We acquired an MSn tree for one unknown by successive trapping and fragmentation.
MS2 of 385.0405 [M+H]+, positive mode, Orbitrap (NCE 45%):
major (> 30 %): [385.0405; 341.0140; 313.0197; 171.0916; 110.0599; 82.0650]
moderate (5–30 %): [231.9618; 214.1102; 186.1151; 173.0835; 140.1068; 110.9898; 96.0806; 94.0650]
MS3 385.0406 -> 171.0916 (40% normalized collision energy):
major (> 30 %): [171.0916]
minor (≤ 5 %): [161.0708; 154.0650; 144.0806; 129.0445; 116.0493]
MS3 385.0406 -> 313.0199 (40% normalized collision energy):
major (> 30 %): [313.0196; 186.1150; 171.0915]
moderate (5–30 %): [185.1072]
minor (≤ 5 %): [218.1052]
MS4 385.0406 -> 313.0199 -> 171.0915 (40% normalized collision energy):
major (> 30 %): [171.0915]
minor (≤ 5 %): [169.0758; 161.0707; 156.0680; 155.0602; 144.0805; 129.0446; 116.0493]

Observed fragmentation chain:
C15H18IN2O2+ -(C4H7IO2)-> C11H11N2+
C15H18IN2O2+ -(C3H4O2)-> C12H14IN2+ -(CH3I)-> C11H11N2+
What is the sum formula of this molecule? C15H17IN2O2. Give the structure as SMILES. O=C1C(N2CCOCC2)=CCCN1c1ccc(I)cc1. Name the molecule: 1-(4-Iodophenyl)-3-morpholino-5,6-dihydropyridin-2(1H)-one.
